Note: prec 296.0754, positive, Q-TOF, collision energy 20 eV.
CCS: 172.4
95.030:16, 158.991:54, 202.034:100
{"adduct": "[M+H]+", "neutral_mass": "295.0678", "formula": "C14H14FNO3S", "fragments": "202.034 C8H9FNO2S+, 158.991 C6H4FO2S+, 95.030 C6H4F+", "smiles": "O=S(=O)(NCCOc1ccccc1)c1cccc(F)c1"}
